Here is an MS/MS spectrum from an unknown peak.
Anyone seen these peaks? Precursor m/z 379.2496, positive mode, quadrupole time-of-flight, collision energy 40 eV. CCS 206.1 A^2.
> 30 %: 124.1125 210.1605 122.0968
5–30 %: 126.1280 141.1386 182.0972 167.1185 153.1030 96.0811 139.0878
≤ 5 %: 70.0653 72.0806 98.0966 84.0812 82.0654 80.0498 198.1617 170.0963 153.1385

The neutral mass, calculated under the [M+H]+ assumption, is 379.2496 - 1.0073 = 378.2423 Da.
We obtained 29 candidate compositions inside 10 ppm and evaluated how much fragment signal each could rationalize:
C23H30N4O +1.0 ppm, 98%
C20H31FN4O2 -2.1 ppm, 96%
C17H32F2N4O3 -5.1 ppm, 96%
C16H35N4O4P +7.2 ppm, 96%
C15H31FN6O4 +8.6 ppm, 96%
Equal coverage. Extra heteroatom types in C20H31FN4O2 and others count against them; C23H30N4O stands (+1.0 ppm, RDBE 11).
Proposed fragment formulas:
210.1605 C11H20N3O+, loss of C12H11N
182.0972 C13H12N+, loss of C10H19N3O
167.1185 C9H15N2O+, loss of C14H16N2
153.1030 C8H13N2O+, loss of C15H18N2
141.1386 C8H17N2+, loss of C15H14N2O
126.1280 C8H16N+, loss of C15H15N3O
124.1125 C8H14N+, loss of C15H17N3O
122.0968 C8H12N+, loss of C15H19N3O
96.0811 C6H10N+, loss of C17H21N3O
Annotation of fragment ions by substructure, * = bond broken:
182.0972 *CC=C(CC*)c1c[nH]c2ccccc12
167.1185 *C(=O)NC1CCN(C2CC2)CC1
141.1386 *NC1CCN(C2CC2)CC1
126.1280 *C1CCN(C2CC2)CC1
Our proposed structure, C1CC1N1CCC(NC(=O)CN2CC=C(c3c[nH]c4ccccc34)CC2)CC1, matches the formula C23H30N4O.
